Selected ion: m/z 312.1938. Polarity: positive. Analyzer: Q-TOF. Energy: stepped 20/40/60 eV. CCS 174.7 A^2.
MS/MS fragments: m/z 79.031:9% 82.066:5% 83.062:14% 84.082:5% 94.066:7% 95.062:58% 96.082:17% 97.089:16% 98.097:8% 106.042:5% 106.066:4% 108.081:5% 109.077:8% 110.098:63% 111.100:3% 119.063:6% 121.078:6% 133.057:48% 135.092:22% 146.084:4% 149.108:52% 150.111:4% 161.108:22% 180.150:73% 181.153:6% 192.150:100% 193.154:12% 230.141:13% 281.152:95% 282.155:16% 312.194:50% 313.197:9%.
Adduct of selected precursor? [M+H]+. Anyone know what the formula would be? C16H21N7. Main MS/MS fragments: 281.152 C15H17N6+; 192.150 C11H18N3+; 180.150 C10H18N3+. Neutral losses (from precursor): CH5N (methylamine) to 281.152. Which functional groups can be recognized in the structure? tertiary amine; nitrile; piperidine; pyrazole. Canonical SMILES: CN1CCCC(CNc2nccnc2C#N)C1c1ccnn1C. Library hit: 3-({[(2R,3S)-1-methyl-2-(1-methyl-1H-pyrazol-5-yl)piperidin-3-yl]methyl}amino)pyrazine-2-carbonitrile.
